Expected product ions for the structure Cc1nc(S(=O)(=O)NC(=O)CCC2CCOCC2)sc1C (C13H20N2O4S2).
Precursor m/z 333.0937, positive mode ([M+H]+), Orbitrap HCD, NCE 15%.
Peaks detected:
-----
67.0542;3 (C5H7+)
95.0855;38 (C7H11+)
123.0804;9 (C8H11O+)
141.0910;21 (C8H13O2+)
193.0100;100 (C5H9N2O2S2+)
333.0937;5 (C13H21N2O4S2+)
-----
